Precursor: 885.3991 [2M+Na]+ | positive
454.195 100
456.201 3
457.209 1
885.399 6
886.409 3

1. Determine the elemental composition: C22H29N3O6
2. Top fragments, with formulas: 454.195 C22H29N3NaO6+
3. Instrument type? Bruker timsTOF Pro 2
4. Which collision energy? 20 eV
5. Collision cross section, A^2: 286.7
